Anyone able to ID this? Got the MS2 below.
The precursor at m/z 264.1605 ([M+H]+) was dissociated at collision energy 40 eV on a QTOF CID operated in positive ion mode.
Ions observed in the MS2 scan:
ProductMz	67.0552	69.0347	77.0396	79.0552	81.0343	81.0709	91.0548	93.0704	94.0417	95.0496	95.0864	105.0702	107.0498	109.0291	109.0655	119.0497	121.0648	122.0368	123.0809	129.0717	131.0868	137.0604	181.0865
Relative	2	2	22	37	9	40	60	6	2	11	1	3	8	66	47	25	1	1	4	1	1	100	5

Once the [M+H]+ adduct is accounted for, M = 264.1605 - 1.0073 = 263.1532 Da.
A 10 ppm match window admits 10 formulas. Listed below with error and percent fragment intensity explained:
C15H21NO3 +4.1 ppm, 99%
C10H22ClN5O +7.4 ppm, 47%
C10H19F2N5O -9.7 ppm, 41%
Preferred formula C15H21NO3 -- +4.1 ppm, RDBE 6, strongest fragment support.
Fragment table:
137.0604 C8H9O2+, loss of C7H13NO
119.0497 C8H7O+, loss of C7H15NO2
109.0655 C7H9O+, loss of C8H13NO2
109.0291 C6H5O2+, loss of C9H17NO
95.0496 C6H7O+, loss of C9H15NO2
91.0548 C7H7+, loss of C8H15NO3
81.0709 C6H9+, loss of C9H13NO3
79.0552 C6H7+, loss of C9H15NO3
77.0396 C6H5+, loss of C9H17NO3
Candidate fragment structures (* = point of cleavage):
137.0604 *C(=O)c1occc1C(C)C
109.0655 *c1occc1C(C)C
Match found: C15H21NO3 / c1(C(C)C)ccoc1C(=O)N1CCOC(C2CC2)C1
